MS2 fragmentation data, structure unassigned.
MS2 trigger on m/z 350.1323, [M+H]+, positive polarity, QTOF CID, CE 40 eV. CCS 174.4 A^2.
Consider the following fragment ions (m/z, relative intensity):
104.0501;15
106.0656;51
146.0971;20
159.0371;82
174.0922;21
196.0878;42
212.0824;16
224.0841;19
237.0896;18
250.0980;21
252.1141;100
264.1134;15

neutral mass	349.1238
formula	C17H17F2N3O3
name	(5-oxo-1-phenylpyrrolidin-3-yl)methyl 5-(difluoromethyl)-1-methyl-1H-pyrazole-4-carboxylate
smiles	Cn1ncc(C(=O)OCC2CC(=O)N(c3ccccc3)C2)c1C(F)F
